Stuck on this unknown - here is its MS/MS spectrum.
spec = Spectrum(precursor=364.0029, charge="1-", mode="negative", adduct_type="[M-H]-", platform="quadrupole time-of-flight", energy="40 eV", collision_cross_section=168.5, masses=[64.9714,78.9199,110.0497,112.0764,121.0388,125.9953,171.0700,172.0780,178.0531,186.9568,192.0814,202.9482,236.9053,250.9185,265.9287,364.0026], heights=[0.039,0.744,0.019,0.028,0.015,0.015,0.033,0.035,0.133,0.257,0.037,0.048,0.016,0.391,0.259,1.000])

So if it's [M-H]-, the molecule itself is 364.0029 + 1.0073 = 365.0102 Da.
Allowing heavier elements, C13H17BrFNO3S fits at +1.4 ppm (RDBE 5).
Consistent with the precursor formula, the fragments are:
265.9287 C7H6BrFNO2S-, loss of C6H10O
250.9185 C7H5BrFO2S-, loss of C6H11NO
186.9568 C7H5BrF-, loss of C6H11NO3S
178.0531 C6H12NO3S-, loss of C7H4BrF
78.9199 Br-, loss of C13H16FNO3S; bromide
Fragment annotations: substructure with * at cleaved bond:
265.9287 *NS(=O)(=O)c1cc(Br)c(F)cc1C
250.9185 *S(=O)(=O)c1cc(Br)c(F)cc1C
186.9568 *c1cc(Br)c(F)cc1C
178.0531 *S(=O)(=O)NC1CCOC1CC
Result: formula C13H17BrFNO3S, SMILES CCC1OCCC1NS(=O)(=O)c1cc(Br)c(F)cc1C
